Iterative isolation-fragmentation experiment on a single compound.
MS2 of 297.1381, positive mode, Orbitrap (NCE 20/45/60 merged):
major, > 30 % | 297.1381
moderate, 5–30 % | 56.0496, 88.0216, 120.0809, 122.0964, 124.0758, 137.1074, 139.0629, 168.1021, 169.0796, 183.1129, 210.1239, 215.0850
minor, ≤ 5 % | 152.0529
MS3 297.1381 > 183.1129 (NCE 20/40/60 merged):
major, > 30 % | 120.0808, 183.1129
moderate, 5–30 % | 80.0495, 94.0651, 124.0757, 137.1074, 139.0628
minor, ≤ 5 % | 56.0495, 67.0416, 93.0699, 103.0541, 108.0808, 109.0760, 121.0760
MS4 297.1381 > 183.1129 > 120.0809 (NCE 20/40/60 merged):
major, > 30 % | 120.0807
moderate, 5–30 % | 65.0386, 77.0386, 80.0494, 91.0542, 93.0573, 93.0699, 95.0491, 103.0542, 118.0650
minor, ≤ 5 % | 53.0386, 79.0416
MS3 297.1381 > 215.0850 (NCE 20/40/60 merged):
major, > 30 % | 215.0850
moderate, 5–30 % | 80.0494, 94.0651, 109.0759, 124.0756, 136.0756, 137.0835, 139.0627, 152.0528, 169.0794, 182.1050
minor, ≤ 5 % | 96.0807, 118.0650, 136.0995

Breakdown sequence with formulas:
C13H21N4O2S+ -(C4H6N2S)-> C9H15N2O2+ -(CH5NO2)-> C8H10N+
adduct: [M+H]+
formula: C13H20N4O2S
smiles: CCc1nsc(N2CCC3(CC2)CC(O)CNC3=O)n1
